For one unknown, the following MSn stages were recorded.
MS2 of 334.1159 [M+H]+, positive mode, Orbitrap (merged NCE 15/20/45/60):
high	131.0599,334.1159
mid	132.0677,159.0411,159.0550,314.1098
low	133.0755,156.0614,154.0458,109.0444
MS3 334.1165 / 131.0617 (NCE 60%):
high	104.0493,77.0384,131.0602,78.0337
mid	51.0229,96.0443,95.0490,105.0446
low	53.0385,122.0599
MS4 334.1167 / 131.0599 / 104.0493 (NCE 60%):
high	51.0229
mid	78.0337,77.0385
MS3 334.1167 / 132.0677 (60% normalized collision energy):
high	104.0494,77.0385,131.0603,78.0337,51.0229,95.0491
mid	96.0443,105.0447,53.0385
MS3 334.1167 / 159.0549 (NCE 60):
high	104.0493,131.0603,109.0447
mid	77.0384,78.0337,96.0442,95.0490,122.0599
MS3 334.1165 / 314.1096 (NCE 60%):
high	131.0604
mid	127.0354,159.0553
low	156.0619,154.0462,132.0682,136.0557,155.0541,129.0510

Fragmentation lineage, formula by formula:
C17H15F3N3O+, minus C9H8F3NO gives C8H7N2+, minus CHN gives C7H6N+
C17H15F3N3O+, minus C9H7F3NO gives C8H8N2+
C17H15F3N3O+, minus C8H8F3N gives C9H7N2O+
C17H15F3N3O+, minus FH gives C17H14F2N3O+
Formula: C17H14F3N3O
Smiles: O=C(Cc1c[nH]c2ncccc12)NCc1ccc(C(F)(F)F)cc1
Name: 2-{1H-PYRROLO[2,3-B]PYRIDIN-3-YL}-N-{[4-(TRIFLUOROMETHYL)PHENYL]METHYL}ACETAMIDE
